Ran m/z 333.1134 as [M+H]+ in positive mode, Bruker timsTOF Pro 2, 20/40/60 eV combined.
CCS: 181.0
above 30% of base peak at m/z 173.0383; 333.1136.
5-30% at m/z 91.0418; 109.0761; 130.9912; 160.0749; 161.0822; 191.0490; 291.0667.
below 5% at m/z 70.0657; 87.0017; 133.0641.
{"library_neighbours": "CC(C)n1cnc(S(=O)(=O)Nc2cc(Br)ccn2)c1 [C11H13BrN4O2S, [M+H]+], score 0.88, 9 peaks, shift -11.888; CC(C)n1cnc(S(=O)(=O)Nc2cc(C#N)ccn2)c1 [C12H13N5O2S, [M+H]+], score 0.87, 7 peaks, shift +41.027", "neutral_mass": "332.1055", "candidate_formulas": "C8H22Cl2N8S (-1.2 ppm), C14H16N6O2S (+1.7 ppm), C17H18FN2O2P (-8.6 ppm); 81 CHNOPSFCl formulas within 10 ppm", "formula": "C14H16N6O2S", "fragments": "161.0822 C8H9N4+; 130.9912 C3H3N2O2S+; 91.0418 C6H5N+", "groups": "sulfonamide, benzene ring, imidazole", "smiles": "CC(C)n1cnc(S(=O)(=O)Nc2ncn(-c3ccccc3)n2)c1"}
